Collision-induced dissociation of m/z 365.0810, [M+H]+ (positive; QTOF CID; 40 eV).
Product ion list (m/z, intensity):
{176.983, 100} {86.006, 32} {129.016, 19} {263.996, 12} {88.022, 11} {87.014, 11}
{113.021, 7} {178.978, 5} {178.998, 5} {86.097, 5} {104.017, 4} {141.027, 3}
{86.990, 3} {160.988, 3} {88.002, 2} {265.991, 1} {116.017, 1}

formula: C14H18F2N2O3S2
smiles: CCC(C)NC(=O)C1CSCN1S(=O)(=O)c1ccc(F)cc1F
